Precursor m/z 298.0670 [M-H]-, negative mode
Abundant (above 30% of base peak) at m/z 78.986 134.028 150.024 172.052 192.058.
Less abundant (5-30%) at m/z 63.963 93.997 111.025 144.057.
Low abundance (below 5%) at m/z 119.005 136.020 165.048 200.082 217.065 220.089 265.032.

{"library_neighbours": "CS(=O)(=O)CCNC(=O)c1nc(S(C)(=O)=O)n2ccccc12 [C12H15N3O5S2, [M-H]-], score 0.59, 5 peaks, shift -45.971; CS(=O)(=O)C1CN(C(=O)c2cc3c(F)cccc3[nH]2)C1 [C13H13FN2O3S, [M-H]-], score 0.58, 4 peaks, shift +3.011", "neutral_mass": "299.0740", "formula": "C12H14FN3O3S", "fragments": "192.058 C9H7FN3O-, 172.052 C9H6N3O-, 134.028 C4H8NO2S-, 93.997 CH4NO2S-, 78.986 CH3O2S-", "groups": "sulfonamide; benzene ring; pyrrolidine; aryl fluoride", "smiles": "CS(=O)(=O)NC1CCN(c2nc3c(F)cccc3o2)C1", "instrument": "Bruker timsTOF Pro 2", "collision_energy": "40 eV", "ccs": "170.7"}
